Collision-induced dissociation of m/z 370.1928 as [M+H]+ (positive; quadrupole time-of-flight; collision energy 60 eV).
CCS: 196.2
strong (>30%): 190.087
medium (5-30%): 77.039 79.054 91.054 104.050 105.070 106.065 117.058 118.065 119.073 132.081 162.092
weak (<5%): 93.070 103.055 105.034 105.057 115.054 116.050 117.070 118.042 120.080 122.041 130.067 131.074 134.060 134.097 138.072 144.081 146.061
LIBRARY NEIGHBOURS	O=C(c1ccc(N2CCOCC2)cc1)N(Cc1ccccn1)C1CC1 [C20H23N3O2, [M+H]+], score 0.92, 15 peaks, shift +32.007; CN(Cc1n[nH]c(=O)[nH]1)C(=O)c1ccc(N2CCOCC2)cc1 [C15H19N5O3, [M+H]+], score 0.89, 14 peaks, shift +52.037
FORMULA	C21H24FN3O2
PRECURSOR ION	C21H25FN3O2+
FRAGMENTS	190.087 C11H12NO2+; 132.081 C9H10N+; 118.065 C8H8N+; 117.058 C8H7N+; 106.065 C7H8N+
RDBE	11
SMILES	O=C(c1ccc(N2CCOCC2)cc1)N1CCN(c2ccccc2F)CC1
